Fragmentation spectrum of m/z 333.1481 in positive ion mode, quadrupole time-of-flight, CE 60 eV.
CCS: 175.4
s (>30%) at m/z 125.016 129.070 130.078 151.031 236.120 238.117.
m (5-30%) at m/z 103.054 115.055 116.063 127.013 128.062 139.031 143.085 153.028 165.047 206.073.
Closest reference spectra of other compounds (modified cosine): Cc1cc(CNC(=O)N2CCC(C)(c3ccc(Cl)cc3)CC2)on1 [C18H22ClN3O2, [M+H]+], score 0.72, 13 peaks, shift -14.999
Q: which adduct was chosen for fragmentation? [M+H]+
Neutral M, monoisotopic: 332.1404
What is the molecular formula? C17H21ClN4O
Parent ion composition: C17H22ClN4O+
For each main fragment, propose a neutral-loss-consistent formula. 236.120 C14H19ClN+, 151.031 C9H8Cl+, 130.078 C10H10+, 129.070 C10H9+, 125.016 C7H6Cl+
What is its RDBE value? 9
Output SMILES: c1ncn(C(C)C(=O)N2CCC(C)(c3cccc(Cl)c3)CC2)n1
